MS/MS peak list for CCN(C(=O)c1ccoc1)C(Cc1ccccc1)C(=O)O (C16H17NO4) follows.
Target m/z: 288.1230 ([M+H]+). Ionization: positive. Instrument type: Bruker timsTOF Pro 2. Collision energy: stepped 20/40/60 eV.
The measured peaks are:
s 30-100%: 148.113, 95.014
m 5-30%: 242.118, 103.056, 120.079, 121.086, 105.069
Collision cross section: 234.7
